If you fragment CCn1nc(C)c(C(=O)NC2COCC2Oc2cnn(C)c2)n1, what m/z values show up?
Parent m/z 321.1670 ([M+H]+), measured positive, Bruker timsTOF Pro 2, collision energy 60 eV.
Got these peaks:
'69.008' '3'
'110.035' '100' C4H4N3O+
'111.055' '4' C5H7N2O+
'137.083' '3' C6H9N4+
'138.067' '50' C6H8N3O+
